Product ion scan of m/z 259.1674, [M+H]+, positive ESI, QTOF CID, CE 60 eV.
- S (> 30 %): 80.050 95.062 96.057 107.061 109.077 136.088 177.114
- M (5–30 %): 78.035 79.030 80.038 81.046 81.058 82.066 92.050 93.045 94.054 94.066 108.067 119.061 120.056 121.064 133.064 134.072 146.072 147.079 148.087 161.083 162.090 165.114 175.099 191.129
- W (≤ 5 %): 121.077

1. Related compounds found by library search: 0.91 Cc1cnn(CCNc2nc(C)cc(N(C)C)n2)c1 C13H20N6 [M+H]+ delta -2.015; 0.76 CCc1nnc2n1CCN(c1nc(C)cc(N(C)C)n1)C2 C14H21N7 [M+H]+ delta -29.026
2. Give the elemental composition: C13H18N6
3. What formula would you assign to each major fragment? 136.088 C7H10N3+; 107.061 C6H7N2+; 95.062 C5H7N2+
4. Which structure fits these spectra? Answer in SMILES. Cc1cc(N(C)C)nc(N2CC(n3cccn3)C2)n1
